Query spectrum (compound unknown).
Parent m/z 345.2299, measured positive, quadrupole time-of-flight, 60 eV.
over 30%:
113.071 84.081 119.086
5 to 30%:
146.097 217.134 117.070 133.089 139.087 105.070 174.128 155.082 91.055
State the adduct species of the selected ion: [M+H]+. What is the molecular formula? C19H28N4O2. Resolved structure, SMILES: c1ccc2c(c1)CN(CCCNC(=O)NC1CCCCNC1=O)CC2.
